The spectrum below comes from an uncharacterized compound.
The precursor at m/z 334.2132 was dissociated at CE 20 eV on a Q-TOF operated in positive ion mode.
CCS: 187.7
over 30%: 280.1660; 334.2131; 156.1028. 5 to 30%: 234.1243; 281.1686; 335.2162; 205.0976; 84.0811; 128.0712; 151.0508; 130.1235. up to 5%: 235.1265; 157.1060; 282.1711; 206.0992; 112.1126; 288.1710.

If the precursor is [M+H]+, then M = 334.2132 - 1.0073 = 333.2059 Da.
17 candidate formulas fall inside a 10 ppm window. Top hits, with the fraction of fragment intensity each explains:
C11H27N9OS 0.0 ppm, 79%
C18H27N3O3 +2.0 ppm, 81%
C12H28N7O2P +5.1 ppm, 74%
Fragment-based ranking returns C18H27N3O3; error = +2.0 ppm, RDBE = 7.
Proposed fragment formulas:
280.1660 C14H22N3O3+, loss of C4H6
234.1243 C12H16N3O2+, loss of C6H12O
205.0976 C11H13N2O2+, loss of C7H15NO
156.1028 C8H14NO2+, loss of C10H14N2O
84.0811 C5H10N+, loss of C13H18N2O3; tetrahydropyridinium (piperidine type)
Product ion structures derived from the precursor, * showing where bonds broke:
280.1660 *Oc1cc(CNC(=O)N2CCC(OCC)CC2)ccn1
205.0976 *C(=O)NCc1ccnc(OCC2CC2)c1
156.1028 *C(=O)N1CCC(OCC)CC1
84.0811 *C1CCN(*)CC1
Conclusion: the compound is CCOC1CCN(C(=O)NCc2ccnc(OCC3CC3)c2)CC1, formula C18H27N3O3.
